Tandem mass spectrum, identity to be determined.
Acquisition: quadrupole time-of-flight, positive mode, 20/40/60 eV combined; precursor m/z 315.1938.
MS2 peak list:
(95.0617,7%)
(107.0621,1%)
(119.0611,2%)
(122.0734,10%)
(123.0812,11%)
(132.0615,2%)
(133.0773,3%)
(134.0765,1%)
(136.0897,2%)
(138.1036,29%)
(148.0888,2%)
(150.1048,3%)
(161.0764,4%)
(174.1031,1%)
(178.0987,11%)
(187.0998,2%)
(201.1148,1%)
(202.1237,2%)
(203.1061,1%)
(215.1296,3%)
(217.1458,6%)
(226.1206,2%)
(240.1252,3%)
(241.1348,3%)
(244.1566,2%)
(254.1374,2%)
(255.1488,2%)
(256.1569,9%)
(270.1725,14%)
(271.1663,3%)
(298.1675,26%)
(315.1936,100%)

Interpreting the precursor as [M+H]+ gives M = 315.1938 - 1.0073, i.e. 314.1865 Da.
22 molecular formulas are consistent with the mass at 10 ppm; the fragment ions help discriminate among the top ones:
C13H23FN6O2 -0.4 ppm, 81%
C14H27N4O2P -2.0 ppm, 80%
C16H22N6O +3.2 ppm, 89%
On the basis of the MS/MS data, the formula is C16H22N6O (+3.2 ppm; 9 rings and double bonds).
Going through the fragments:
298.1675 C16H20N5O+, loss of ammonia (H3N)
270.1725 C15H20N5+, loss of formamide (or NH3 + CO) (CH3NO)
256.1569 C14H18N5+, loss of C2H5NO
178.0987 C9H12N3O+, loss of C7H11N3
138.1036 C7H12N3+, loss of C9H11N3O
122.0734 C6H8N3+, loss of C10H15N3O
95.0617 C5H7N2+, loss of C11H16N4O
Annotated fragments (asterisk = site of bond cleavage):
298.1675 *C(=O)CCC(Nc1cc(C(C)C)ncn1)C(*)c1cnn(C)c1
270.1725 *CCC(Nc1cc(C(C)C)ncn1)C(*)c1cnn(C)c1
256.1569 *CC(Nc1cc(C(C)C)ncn1)C(*)c1cnn(C)c1
178.0987 *C1CCC(=O)NC1c1cnn(C)c1
The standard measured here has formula C16H22N6O and structure CC(C)c1cc(NC2CCC(=O)NC2c2cnn(C)c2)ncn1.
